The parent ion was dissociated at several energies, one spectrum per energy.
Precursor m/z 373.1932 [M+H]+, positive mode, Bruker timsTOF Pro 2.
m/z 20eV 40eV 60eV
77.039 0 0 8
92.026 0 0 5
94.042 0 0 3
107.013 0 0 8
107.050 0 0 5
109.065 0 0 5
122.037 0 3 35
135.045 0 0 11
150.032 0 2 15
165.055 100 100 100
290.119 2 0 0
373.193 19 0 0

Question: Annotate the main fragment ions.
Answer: 165.055 C9H9O3+
Question: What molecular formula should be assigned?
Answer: C21H25FN2O3
Question: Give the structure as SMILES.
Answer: N1(C(=O)c2ccc(OC)cc2OC)CCC(NCc2ccccc2F)CC1
